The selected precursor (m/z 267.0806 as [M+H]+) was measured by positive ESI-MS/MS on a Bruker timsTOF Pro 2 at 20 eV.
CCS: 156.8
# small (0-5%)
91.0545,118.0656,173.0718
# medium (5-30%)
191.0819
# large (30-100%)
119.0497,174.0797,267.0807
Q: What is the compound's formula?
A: C12H14N2O3S
Q: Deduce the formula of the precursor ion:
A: C12H15N2O3S+
Q: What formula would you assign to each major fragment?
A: 174.0797 C10H10N2O+
Q: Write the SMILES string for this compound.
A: CCS(=O)(=O)Cc1noc(-c2cccc(C)c2)n1
